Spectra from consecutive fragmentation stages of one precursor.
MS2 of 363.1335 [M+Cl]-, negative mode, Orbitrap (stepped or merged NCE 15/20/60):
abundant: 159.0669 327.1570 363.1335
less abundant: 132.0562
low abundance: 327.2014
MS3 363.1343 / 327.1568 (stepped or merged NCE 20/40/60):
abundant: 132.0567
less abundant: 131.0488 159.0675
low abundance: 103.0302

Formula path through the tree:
C16H20ClN6O2-, minus ClH gives C16H19N6O2-
Assigned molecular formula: C16H20N6O2. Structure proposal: n1ccc(-n2cc(NC(=O)NCCC3CC(=O)N(C)C3)cn2)cc1.
